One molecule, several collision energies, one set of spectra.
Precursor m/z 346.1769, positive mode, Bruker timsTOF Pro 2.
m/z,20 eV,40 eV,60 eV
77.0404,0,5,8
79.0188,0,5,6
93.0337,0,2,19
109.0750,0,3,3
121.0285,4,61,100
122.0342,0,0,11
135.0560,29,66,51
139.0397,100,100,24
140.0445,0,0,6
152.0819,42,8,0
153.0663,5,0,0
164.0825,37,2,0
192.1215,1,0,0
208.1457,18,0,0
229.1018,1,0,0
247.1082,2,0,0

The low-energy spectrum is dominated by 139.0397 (C7H7O3+), the high-energy spectrum by 121.0285 (C7H5O2+).
- Ionized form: [M+H]+
- Based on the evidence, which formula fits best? C18H23N3O4
- Compound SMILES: Cc1oc(CNC(=O)c2cc(C3CC3)n(C(C)(C)C)n2)cc1C(=O)O
